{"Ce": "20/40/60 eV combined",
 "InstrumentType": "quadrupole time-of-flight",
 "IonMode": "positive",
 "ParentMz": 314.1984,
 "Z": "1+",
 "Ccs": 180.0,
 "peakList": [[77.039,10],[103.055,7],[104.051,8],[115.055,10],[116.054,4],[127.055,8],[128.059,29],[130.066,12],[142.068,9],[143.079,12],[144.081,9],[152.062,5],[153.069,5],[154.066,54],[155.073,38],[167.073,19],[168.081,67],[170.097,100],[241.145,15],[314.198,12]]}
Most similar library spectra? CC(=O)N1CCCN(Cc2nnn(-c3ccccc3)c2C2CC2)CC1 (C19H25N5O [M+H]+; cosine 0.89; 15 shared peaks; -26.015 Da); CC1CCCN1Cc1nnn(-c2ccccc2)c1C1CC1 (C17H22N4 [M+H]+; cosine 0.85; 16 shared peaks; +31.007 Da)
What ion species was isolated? [M+H]+
Neutral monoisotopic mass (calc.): 313.1903
Candidate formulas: C17H23N5O (+2.8 ppm), C17H31NS2 (+4.3 ppm), C12H29FN3O3P (-6.2 ppm), C13H29ClFN3O2 (-6.7 ppm), C11H28ClN5O3 (+9.8 ppm); 16 CHNOPSFCl formulas within 10 ppm
Determine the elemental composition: C17H23N5O
Q: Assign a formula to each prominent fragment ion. 241.145 C14H17N4+, 77.039 C6H5+
Ring/double-bond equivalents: 9
What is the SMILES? c1(CNC(C)CC(=O)NC)nnn(-c2ccccc2)c1C1CC1
